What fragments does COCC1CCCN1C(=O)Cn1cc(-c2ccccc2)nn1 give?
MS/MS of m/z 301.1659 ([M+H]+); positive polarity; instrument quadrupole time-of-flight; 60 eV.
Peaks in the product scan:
70.066 49 C4H8N+
82.066 82 C5H8N+
84.082 80 C5H10N+
96.081 69 C6H10N+
97.066 63 C6H9O+
98.098 51 C6H12N+
112.077 100 C6H10NO+
128.108 51 C7H14NO+
Ion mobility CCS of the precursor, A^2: 175.9
